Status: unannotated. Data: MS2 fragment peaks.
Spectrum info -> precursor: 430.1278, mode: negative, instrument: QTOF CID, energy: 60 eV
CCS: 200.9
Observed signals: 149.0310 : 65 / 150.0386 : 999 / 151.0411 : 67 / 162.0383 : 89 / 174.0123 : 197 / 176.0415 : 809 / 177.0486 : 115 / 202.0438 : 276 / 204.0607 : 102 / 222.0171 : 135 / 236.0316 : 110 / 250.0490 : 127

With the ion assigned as [M-H]-, the free molecule has mass 430.1278 + 1.0073 = 431.1351.
Candidate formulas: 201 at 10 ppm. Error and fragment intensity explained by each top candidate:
C18H26FN3O4S2 +0.5 ppm, 100%
C18H18FN7O5 -0.6 ppm, 100%
C19H22N5O5P -1.8 ppm, 100%
C21H17N7O4 +2.0 ppm, 100%
C21H25N3O3S2 +3.1 ppm, 100%
Coverage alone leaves C21H25N3O3S2 and C21H17N7O4 tied. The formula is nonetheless C21H25N3O3S2 (+3.1 ppm, RDBE 11).
Fragment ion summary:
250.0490 C11H12N3S2-, loss of C10H12O3
222.0171 C9H8N3S2-, loss of C12H16O3
202.0438 C10H8N3S-, loss of C11H16O3S
176.0415 C9H8N2S-, loss of C12H16NO3S
174.0123 C8H4N3S-, loss of C13H20O3S
Substructure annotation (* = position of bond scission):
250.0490 *CSc1nc(N)c2c3c(sc2n1)CCCC3
202.0438 *c1nc(N)c2c3c(sc2n1)CCCC3
These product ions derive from COc1ccc(COCC(O)CSc2nc(N)c3c4c(sc3n2)CCCC4)cc1, molecular formula C21H25N3O3S2.
